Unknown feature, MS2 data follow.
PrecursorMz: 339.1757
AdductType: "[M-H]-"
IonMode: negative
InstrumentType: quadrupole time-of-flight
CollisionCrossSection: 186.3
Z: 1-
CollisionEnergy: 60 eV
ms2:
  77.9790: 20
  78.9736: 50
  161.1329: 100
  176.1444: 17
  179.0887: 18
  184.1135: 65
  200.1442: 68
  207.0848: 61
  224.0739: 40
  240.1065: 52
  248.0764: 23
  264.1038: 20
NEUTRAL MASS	340.1821
PRECURSOR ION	C17H27N2O3S-
FRAGMENTS	248.0764 C13H14NO2S-; 240.1065 C12H18NO2S-; 224.0739 C11H14NO2S-; 207.0848 C12H15OS-; 179.0887 C11H15S-; 161.1329 C12H17-; 78.9736 HNO2S-
FORMULA	C17H28N2O3S
SMILES	C(C(N)=O)C(C)(C)NS(=O)(=O)c1c(C)cc(C(C)(C)C)cc1C
